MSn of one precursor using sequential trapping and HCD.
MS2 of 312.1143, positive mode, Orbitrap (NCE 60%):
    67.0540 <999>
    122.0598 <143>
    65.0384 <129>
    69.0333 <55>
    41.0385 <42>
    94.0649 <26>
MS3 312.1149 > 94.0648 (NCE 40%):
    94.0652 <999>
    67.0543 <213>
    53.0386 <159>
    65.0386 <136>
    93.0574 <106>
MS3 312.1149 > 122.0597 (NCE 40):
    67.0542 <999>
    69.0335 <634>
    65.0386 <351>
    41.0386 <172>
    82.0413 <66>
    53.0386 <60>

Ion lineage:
C17H15FN3O2+ -(C11H7FN2O2)-> C6H8N+
C17H15FN3O2+ -(C10H7FN2O)-> C7H8NO+
1. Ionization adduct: [M+H]+
2. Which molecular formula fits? C17H14FN3O2
3. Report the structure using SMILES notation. O=c1ccc(-c2ccccc2F)nn1Cc1ncc(C2CC2)o1
